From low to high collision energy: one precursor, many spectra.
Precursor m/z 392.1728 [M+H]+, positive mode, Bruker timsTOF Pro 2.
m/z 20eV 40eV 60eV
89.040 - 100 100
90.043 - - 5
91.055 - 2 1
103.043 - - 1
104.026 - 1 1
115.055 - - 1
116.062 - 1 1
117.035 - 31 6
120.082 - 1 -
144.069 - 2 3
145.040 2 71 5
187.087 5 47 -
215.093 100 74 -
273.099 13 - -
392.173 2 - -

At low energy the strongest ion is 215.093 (C11H11N4O+), but at high energy 89.040 (C7H5+) outgrows it.
{"formula": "C21H21N5O3", "smiles": "CC(C)OC(=O)c1cccc(-c2nnn(CC(=O)N3CCc4ccccc43)n2)c1"}
